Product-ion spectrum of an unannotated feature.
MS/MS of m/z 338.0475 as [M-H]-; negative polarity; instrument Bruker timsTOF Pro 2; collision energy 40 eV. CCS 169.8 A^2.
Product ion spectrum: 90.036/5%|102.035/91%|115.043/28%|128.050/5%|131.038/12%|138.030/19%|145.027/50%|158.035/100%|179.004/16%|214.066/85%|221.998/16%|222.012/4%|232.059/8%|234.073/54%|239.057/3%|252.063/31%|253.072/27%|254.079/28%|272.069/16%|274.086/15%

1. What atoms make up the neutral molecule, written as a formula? C16H12F3NO2S
2. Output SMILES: N#Cc1cccc(CS(=O)(=O)Cc2ccc(C(F)(F)F)cc2)c1
